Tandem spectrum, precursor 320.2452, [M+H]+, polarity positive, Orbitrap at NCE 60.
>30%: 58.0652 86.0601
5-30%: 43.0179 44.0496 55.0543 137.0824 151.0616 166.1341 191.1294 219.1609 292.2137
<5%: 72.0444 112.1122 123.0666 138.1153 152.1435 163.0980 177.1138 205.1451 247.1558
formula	C17H29N5O
smiles	CC1CC(C)CN(c2nnc(C3CCC3)n2CC(=O)N(C)C)C1
